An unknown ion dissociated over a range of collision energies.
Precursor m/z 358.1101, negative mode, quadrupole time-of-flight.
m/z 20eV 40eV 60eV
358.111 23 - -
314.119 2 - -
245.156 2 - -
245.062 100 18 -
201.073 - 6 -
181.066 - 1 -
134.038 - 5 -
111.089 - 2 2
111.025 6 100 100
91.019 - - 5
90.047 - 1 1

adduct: [M-H]-
fragments: 111.025 C6H4FO-
formula: C19H18FNO5
smiles: OC(=O)C1COCCN1C(=O)c1cccc(COc2cccc(F)c2)c1
